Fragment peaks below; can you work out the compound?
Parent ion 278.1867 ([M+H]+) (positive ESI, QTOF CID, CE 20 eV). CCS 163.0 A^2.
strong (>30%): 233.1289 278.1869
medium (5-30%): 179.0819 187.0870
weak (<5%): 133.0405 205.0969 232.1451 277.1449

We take [M+H]+, so the intact neutral weighs 278.1867 - 1.0073 = 277.1794 Da.
With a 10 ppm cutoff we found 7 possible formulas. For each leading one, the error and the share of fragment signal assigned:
C8H23N9S -1.0 ppm, 0%
C15H23N3O2 +1.4 ppm, 78%
C10H24ClN7 +4.5 ppm, 5%
C8H20FN9O +7.0 ppm, 16%
Consensus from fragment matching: C15H23N3O2 (+1.4 ppm error, RDBE 6).
Reading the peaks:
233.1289 C13H17N2O2+, loss of dimethylamine or ethylamine (C2H7N)
187.0870 C11H11N2O+, loss of C4H13NO
179.0819 C9H11N2O2+, loss of C6H13N
ID: CCOC(=O)c1cnccc1N1CCCC(N(C)C)C1  FORMULA: C15H23N3O2
